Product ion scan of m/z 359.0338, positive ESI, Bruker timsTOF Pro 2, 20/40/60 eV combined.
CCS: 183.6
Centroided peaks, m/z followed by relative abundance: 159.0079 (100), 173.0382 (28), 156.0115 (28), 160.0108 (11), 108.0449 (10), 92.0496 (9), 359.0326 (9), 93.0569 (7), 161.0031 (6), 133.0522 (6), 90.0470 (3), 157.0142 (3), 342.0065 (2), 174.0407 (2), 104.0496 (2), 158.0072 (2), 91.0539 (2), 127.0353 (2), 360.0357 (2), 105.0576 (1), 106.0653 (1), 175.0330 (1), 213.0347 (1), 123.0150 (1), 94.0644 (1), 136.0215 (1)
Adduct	[M+H]+
Candidate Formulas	C14H12F2N2O3S2 (+2.2 ppm), C19H9F3O2S (-2.8 ppm), C17H8F6S (+4.0 ppm), C14H9F3N2O4S (+8.4 ppm), C12H11F5N2OS2 (+9.0 ppm); 170 CHNOPSFCl formulas within 10 ppm
Formula	C14H12F2N2O3S2
Smiles	NS(=O)(=O)c1ccc(NC(=O)CSc2ccc(F)cc2F)cc1
